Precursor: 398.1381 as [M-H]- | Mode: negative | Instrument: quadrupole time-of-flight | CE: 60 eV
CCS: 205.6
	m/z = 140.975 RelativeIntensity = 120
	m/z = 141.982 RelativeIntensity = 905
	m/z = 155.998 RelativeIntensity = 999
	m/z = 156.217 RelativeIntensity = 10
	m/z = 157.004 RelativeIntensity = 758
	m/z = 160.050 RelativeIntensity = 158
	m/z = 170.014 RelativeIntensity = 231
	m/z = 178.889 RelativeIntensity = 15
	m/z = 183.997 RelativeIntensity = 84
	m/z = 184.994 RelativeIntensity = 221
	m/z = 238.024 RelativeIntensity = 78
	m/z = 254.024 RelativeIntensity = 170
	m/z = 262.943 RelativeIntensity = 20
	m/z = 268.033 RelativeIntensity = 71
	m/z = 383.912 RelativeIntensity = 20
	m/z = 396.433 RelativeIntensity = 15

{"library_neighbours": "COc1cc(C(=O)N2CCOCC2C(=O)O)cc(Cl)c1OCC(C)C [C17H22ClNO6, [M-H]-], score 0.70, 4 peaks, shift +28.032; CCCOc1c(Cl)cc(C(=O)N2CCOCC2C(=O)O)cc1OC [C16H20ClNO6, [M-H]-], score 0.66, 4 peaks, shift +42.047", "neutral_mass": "399.1449", "formula": "C19H26ClNO6", "fragments": "170.014 C8H7ClO2-, 157.004 C7H6ClO2-, 155.998 C7H5ClO2-", "name": "3-{1-[3-chloro-5-methoxy-4-(propan-2-yloxy)phenyl]-N-(oxan-4-yl)formamido}propanoic acid", "smiles": "COc1cc(C(=O)N(CCC(=O)O)C2CCOCC2)cc(Cl)c1OC(C)C"}
